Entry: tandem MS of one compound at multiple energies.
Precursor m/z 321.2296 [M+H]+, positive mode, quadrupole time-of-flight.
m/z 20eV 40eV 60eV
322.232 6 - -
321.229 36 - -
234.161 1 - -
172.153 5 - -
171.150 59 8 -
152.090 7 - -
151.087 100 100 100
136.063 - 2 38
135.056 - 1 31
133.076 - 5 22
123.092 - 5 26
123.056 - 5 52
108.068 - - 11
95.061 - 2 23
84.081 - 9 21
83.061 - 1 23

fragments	171.150 C9H19N2O+; 151.087 C8H11N2O+; 136.063 C7H8N2O+; 135.056 C7H7N2O+; 133.076 C8H9N2+; 123.092 C7H11N2+; 123.056 C6H7N2O+; 108.068 C6H8N2+
formula	C17H28N4O2
smiles	Cc1n[nH]c(C(C)C)c1C(=O)N1CCC(N2CCOCC2)C1C
